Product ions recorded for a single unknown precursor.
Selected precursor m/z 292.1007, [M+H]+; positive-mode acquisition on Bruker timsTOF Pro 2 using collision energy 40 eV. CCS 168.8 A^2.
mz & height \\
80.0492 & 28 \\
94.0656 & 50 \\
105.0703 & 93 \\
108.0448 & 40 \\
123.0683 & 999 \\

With [M+H]+ as the ion type, we get M = 292.1007 - 1.0073 = 291.0934.
Candidate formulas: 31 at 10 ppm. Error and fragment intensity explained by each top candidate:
C15H17NO3S +1.7 ppm, 100%
C16H10FN5 +4.8 ppm, 100%
C11H17NO8 -6.8 ppm, 100%
Spectrum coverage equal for C15H17NO3S and C16H10FN5. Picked C15H17NO3S, +1.7 ppm, RDBE 8.
Peak-by-peak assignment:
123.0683 C7H9NO+, loss of C8H9O2S
108.0448 C6H6NO+, loss of C9H12O2S
105.0703 C8H9+, loss of C7H9NO3S
94.0656 C6H8N+, loss of C9H10O3S
Suggested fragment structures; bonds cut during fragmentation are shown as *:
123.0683 *Cc1ccn(C)c(=O)c1
108.0448 *c1ccn(C)c(=O)c1
105.0703 *Cc1cccc(C)c1
The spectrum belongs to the C15H17NO3S compound Cc1cccc(CS(=O)(=O)Cc2ccn(C)c(=O)c2)c1.
